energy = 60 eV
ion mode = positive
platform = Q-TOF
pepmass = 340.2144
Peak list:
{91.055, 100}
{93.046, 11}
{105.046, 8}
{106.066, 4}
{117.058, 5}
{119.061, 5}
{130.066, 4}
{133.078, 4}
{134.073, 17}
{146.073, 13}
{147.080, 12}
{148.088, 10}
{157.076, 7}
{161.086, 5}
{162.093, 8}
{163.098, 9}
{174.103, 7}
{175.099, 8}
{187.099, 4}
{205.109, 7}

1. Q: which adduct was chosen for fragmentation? [M+H]+
2. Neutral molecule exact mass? 339.2059
3. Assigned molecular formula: C19H25N5O
4. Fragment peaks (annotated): 175.099 C9H11N4+; 174.103 C10H12N3+; 163.098 C8H11N4+; 148.088 C8H10N3+; 146.073 C8H8N3+; 134.073 C7H8N3+; 105.046 C6H5N2+; 91.055 C7H7+
5. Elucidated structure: CNC(=O)c1nc(C)c(C)c(N2CCC(NCc3ccccc3)C2)n1
6. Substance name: 4-[(3R)-3-(benzylamino)pyrrolidin-1-yl]-N,5,6-trimethylpyrimidine-2-carboxamide
